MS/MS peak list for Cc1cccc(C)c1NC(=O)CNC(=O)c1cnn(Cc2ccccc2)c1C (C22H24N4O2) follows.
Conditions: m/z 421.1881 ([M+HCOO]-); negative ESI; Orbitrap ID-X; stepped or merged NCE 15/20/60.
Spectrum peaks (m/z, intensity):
big peaks [> 30 %]: 375.1814 [C22H23N4O2-] | mid-size peaks [5–30 %]: 120.0809 [C8H10N-] 163.0375 [C7H5N3O2-] | small peaks [≤ 5 %]: 41.9979 [CNO-] 44.9976 108.0320 [C5H4N2O-] 177.1021 [C10H13N2O-]
